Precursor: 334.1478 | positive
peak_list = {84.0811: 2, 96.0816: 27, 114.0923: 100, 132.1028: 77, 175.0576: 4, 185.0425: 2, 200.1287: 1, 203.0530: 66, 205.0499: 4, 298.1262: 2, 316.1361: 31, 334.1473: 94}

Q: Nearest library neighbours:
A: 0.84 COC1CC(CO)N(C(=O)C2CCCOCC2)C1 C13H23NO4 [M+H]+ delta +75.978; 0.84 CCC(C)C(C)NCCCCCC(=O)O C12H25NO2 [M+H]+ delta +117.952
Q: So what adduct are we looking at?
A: [M+H]+
Q: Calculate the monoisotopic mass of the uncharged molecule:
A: 333.1399
Q: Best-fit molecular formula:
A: C18H23NO3S
Q: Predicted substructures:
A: amide; alcohol; benzene ring; piperidine; thiophene
Q: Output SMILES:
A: O=C(CCCc1csc2ccccc12)N1CCCC(O)(CO)C1
Q: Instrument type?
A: Bruker timsTOF Pro 2
Q: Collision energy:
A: 20 eV
Q: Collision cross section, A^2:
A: 173.9
